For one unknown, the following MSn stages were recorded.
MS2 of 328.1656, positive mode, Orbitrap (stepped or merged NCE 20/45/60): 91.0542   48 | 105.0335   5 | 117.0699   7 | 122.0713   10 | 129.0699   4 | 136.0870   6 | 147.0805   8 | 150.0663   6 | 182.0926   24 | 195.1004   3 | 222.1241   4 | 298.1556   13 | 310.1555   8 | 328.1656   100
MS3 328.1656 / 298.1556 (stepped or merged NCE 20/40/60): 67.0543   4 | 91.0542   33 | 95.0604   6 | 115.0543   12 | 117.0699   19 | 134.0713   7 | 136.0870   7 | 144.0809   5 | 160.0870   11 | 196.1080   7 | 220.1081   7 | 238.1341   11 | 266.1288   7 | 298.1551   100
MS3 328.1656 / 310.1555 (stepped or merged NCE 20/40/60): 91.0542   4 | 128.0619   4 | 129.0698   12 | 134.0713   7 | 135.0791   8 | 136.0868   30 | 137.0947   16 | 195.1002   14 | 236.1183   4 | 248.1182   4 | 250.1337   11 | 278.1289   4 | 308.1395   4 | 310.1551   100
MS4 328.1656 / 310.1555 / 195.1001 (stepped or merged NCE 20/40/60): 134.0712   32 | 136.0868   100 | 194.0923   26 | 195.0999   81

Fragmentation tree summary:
C18H22N3O3+, minus CH2O gives C17H20N3O2+
C18H22N3O3+, minus H2O gives C18H20N3O2+, minus C9H7 gives C9H13N3O2+
Question: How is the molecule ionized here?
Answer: [M+H]+
Question: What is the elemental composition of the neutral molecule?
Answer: C18H21N3O3
Question: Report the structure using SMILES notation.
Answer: COC(=O)C1CCc2nnc(C3OCCC3c3ccccc3)n2C1
